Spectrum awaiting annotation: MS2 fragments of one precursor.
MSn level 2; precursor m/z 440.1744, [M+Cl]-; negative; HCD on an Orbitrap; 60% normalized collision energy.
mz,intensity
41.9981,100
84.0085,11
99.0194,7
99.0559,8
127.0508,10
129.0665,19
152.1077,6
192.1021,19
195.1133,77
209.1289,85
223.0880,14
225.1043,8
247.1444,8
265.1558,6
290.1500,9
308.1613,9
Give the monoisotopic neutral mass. 405.2064
Molecular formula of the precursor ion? C21H28ClFN3O4-
Telltale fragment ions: 41.9981 = cyanate
Proposed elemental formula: C21H28FN3O4
Functional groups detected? amide; imide; alcohol; urea; benzene ring; aryl fluoride
Propose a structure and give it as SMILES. CC1CC(C)CC2(C1)NC(=O)N(CC(=O)NC(C)C(O)c1ccc(F)cc1)C2=O
